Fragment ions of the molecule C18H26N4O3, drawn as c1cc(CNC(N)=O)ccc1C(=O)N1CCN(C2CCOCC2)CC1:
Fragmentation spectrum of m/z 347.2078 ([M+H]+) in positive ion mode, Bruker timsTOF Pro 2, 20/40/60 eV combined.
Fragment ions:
```
177.067	999 C9H9N2O2+
347.209	958 C18H27N4O3+
160.041	365 C9H6NO2+
132.046	325 C8H6NO+
89.040	88 C7H5+
104.051	80 C7H6N+
304.166	27 C16H22N3O3+
77.040	26 C6H5+
220.109	25 C11H14N3O2+
106.066	24 C7H8N+
```
